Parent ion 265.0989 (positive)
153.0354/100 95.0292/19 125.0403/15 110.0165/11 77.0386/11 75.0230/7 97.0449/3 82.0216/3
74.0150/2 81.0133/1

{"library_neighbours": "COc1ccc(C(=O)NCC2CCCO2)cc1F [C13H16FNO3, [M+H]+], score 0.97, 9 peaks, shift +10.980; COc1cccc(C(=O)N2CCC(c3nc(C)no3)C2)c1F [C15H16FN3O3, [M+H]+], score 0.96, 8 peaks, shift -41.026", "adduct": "[M+H]+", "formula": "C13H13FN2O3", "precursor_ion": "C13H14FN2O3+", "fragments": "153.0354 C8H6FO2+; 125.0403 C7H6FO+; 95.0292 C6H4F+", "smiles": "n1oc(C)cc1CNC(=O)c1ccc(OC)c(F)c1", "instrument": "Bruker timsTOF Pro 2", "collision_energy": "20/40/60 eV combined", "ccs": "155.9"}
